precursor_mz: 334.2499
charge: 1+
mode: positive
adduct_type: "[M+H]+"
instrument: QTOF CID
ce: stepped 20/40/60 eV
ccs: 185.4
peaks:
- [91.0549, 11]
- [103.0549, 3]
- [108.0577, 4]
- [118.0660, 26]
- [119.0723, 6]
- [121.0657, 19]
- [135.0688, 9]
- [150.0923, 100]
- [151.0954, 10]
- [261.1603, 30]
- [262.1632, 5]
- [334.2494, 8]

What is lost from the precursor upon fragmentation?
C4H11N (diethylamine) to 261.1603
Which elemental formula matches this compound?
C19H31N3O2
Identify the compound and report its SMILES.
CCN(CC)C(CNC(=O)NC1CCCC1)c1cccc(OC)c1
